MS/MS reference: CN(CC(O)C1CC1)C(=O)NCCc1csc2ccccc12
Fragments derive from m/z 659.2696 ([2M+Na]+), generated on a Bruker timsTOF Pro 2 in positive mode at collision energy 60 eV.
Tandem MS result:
above 30% of base peak	138.0891 [C6H13NNaO+], 162.0520 [C7H9NNaO2+], 341.1295 [C17H22N2NaO2S+]
5-30%	95.0469 [C4H8NaO+], 162.0579
Collision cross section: 243.3
